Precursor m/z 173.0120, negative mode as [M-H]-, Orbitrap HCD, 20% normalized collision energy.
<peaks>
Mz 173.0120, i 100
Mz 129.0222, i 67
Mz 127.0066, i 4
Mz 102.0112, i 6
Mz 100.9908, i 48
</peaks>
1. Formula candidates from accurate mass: C5H7N2O3P (-0.9 ppm), C6H7ClN2O2 (-1.9 ppm)
2. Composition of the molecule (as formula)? C6H7ClN2O2
3. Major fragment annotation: 129.0222 C5H6ClN2-, 127.0066 C5H4ClN2-, 100.9908 C3H2ClN2-
4. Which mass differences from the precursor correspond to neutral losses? CO2 (carbon dioxide) to 129.0222, CH2O2 (formic acid (or H2O + CO)) to 127.0066
5. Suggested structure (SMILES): CC(C(=O)O)n1cc(Cl)cn1
